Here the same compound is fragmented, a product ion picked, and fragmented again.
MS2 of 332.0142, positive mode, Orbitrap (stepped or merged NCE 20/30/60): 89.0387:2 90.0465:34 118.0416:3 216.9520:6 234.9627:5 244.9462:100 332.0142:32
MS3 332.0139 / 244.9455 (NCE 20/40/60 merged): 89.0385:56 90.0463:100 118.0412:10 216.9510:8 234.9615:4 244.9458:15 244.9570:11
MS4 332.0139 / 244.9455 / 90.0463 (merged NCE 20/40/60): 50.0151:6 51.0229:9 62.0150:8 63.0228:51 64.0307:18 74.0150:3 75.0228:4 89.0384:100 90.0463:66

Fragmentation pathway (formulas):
C12H15INO2+, minus C4H9NO gives C8H6IO+, minus CIO gives C7H6+
{"adduct": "[M+H]+", "formula": "C12H14INO2", "smiles": "Cc1ccc(C(=O)N2CCOCC2)cc1I"}
